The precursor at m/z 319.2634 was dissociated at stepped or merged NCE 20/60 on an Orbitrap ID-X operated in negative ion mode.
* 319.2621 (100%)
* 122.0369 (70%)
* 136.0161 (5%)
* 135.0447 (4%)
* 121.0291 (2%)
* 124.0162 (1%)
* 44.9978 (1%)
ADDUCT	[M-H]-
NEUTRAL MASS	320.2715
FORMULA	C21H36O2
CLASS	Benzenediols
NP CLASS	Polyketides > Aromatic polyketides
NAME	3-Pentadecylcatechol
SMILES	c1(CCCCCCCCCCCCCCC)cccc(O)c1O
